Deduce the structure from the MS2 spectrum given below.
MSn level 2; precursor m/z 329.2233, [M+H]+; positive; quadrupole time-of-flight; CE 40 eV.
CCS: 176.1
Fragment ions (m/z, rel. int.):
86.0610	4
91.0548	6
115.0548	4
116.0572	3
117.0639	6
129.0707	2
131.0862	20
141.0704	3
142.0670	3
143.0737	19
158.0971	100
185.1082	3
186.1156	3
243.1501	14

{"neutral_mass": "328.2151", "fragments": "243.1501 C15H19N2O+, 186.1156 C12H14N2+, 158.0971 C11H12N+, 143.0737 C10H9N+, 131.0862 C10H11+, 115.0548 C9H7+, 91.0548 C7H7+, 86.0610 C4H8NO+", "diagnostic_ions": "91.0548 = benzyl/tropylium", "formula": "C20H28N2O2", "name": "2-(2-{[3-(2-hydroxycyclopentyl)morpholin-4-yl]methyl}phenyl)-2-methylpropanenitrile", "smiles": "C1(C2COCCN2Cc2ccccc2C(C)(C)C#N)CCCC1O"}
